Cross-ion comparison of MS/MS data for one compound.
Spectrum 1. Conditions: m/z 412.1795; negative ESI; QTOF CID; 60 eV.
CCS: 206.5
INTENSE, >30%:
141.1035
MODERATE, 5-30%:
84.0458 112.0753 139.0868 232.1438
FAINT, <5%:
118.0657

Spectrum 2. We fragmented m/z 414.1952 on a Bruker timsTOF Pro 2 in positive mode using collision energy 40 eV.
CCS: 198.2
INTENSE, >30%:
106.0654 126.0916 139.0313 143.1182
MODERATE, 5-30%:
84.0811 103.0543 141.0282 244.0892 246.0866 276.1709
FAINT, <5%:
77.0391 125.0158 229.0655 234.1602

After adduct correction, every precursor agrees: 413.1868 from 412.1795 as [M-H]-, 413.1879 from 414.1952 as [M+H]+.
Formula: C23H28ClN3O2
Fragments: from the [M+H]+ precursor, 244.0892 C15H15ClN+, 143.1182 C7H15N2O+, 139.0313 C8H8Cl+, 126.0916 C7H12NO+, 106.0654 C7H8N+
Smiles: CC(=O)N1CCC(NC(=O)CN(c2ccccc2)C(C)c2ccc(Cl)cc2)CC1
